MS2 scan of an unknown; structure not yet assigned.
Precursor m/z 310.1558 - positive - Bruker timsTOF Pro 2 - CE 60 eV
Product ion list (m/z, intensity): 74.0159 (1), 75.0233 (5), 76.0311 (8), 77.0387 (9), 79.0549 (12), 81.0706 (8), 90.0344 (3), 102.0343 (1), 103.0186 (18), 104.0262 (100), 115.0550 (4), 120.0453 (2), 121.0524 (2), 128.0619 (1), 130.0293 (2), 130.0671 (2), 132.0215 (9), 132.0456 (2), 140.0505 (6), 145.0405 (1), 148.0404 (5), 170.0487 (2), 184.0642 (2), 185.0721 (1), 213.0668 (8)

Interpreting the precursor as [M+H]+ gives M = 310.1558 - 1.0073, i.e. 309.1485 Da.
26 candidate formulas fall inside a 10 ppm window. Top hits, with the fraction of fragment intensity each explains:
C15H20FN3O3 -1.1 ppm, 90%
C18H19N3O2 +2.6 ppm, 98%
C15H23N3O2S -8.3 ppm, 89%
On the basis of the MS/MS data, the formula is C18H19N3O2 (+2.6 ppm; 11 rings and double bonds).
Sub-formulas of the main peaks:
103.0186 C7H3O+, loss of C11H17N3O
81.0706 C6H9+, loss of C12H11N3O2
79.0549 C6H7+, loss of C12H13N3O2
77.0387 C6H5+, loss of C12H15N3O2; phenyl
76.0311 C6H4+, loss of C12H16N3O2
Fragment-to-structure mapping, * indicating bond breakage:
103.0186 *C(=O)c1ccc(*)cc1
81.0706 *CC1CCC(*)C1
77.0387 *c1ccc(*)cc1
76.0311 *c1ccc(*)cc1
Annotation: O=C(c1ccc(-c2nc(C3CC3)no2)cc1)N1CC2CCC1C2, C18H19N3O2
